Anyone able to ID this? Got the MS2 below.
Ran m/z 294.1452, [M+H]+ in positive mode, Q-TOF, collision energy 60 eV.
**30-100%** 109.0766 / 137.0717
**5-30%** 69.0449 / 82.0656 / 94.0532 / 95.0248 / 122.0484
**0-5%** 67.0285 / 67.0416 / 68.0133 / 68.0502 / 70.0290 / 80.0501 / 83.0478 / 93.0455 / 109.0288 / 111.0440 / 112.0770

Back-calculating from [M+H]+, 294.1452 - 1.0073 yields a neutral mass of 293.1379 Da.
20 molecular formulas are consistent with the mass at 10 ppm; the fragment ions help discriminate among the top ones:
C14H19N3O4 +1.3 ppm, 100%
C8H20N7O3P +4.8 ppm, 100%
C12H16FN7O -7.2 ppm, 100%
C14H20ClN5 -9.6 ppm, 100%
Both C14H19N3O4 and C14H20ClN5 annotate the same product ions, yet the formula is C14H19N3O4 (+1.3 ppm, RDBE 7).
Diagnostic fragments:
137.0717 C7H9N2O+, loss of C7H11NO3
122.0484 C6H6N2O+, loss of C8H14NO3
109.0766 C6H9N2+, loss of C8H11NO4
95.0248 C4H3N2O+, loss of C10H17NO3
94.0532 C5H6N2+, loss of C9H14NO4
82.0656 C5H8N+, loss of C9H12N2O4
69.0449 C3H5N2+, loss of C11H15NO4
The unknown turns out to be rac-(3aR,6aR)-5-[2-(propan-2-yl)-1H-imidazole-4-carbonyl]-hexahydro-1H-furo[3,4-c]pyrrole-3a-carboxylic acid; its formula is C14H19N3O4 and its SMILES is CC(C)c1nc(C(=O)N2CC3COCC3(C(=O)O)C2)c[nH]1.
